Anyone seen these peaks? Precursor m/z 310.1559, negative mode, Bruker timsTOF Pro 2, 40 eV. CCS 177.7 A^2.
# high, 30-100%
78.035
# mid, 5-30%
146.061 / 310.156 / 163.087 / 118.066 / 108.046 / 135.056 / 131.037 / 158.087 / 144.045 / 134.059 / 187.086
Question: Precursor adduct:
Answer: [M-H]-
Question: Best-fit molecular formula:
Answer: C18H21N3O2
Question: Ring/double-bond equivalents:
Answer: 10
Question: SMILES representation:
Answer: C1(c2cccnc2)OCCC1NC(=O)CC(C)c1cccnc1
